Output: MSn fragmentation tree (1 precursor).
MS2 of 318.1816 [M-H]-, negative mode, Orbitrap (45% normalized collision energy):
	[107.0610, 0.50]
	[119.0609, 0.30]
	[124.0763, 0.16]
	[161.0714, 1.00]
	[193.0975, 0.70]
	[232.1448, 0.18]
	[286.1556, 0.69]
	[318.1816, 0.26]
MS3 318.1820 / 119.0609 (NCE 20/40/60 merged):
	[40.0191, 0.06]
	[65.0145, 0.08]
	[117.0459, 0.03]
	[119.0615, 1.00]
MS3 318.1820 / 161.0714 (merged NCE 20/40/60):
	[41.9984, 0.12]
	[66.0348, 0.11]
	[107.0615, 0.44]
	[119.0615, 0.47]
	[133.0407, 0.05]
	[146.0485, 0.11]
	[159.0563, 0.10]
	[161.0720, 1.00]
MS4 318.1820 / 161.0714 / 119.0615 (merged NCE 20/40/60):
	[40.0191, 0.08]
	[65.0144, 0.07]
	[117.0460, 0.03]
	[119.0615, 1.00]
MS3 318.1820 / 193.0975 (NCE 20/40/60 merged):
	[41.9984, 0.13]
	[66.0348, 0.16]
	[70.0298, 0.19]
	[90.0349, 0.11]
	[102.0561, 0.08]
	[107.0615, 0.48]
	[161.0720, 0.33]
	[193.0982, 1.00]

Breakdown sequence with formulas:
C17H24N3O3-, minus C10H17NO3 gives C7H7N2-
C17H24N3O3-, minus C8H15NO2 gives C9H9N2O-, minus C2H2O gives C7H7N2-
C17H24N3O3-, minus C7H11NO gives C10H13N2O2-
{"formula": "C17H25N3O3", "smiles": "COC(C)C(=O)Nc1cccc(NC(=O)CCC2CCNC2)c1"}
